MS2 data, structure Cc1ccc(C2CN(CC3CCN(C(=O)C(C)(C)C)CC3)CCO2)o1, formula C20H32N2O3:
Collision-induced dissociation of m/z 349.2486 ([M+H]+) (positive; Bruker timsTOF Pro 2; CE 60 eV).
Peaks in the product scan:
(77.038 32) (C6H5+)|(79.054 54) (C6H7+)|(80.050 64) (C5H6N+)|(81.070 53) (C6H9+)|
(94.065 103) (C6H8N+)|(96.081 231) (C6H10N+)|(98.097 999) (C6H12N+)|(107.050 75) (C7H7O+)|
(108.081 33) (C7H10N+)|(109.065 128) (C7H9O+)|(118.066 40) (C8H8N+)|(136.076 183) (C8H10NO+)
